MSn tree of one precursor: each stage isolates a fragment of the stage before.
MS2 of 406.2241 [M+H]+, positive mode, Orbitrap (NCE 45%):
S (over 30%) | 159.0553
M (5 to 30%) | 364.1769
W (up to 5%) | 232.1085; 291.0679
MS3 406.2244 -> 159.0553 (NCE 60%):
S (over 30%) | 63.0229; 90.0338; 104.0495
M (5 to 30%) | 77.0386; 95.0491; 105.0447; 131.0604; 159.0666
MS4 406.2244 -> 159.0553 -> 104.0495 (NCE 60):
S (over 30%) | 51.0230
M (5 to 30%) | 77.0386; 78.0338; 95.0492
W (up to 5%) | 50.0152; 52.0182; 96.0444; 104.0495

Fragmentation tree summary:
C23H28N5O2+ -(C14H21N3O)-> C9H7N2O+ -(C2HNO)-> C7H6N+
Formula	C23H27N5O2
Class	Organoheterocyclic compounds > Piperidines > N-acylpiperidines
Smiles	Cc1nc2ccc(C(=O)N3CCC4(CC3)CC(=O)c3c(cnn3C(C)C)C4)cc2[nH]1
